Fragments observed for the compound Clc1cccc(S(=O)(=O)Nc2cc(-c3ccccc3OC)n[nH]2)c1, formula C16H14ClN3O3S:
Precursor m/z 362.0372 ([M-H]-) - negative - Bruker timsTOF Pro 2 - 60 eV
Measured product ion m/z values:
111.000 100 (C6H4Cl-); 117.035 37; 126.995 18; 144.045 11; 144.048 3; 172.053 2; 173.061 13; 174.962 41 (C6H4ClO2S-); 282.044 3
CCS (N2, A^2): 182.1
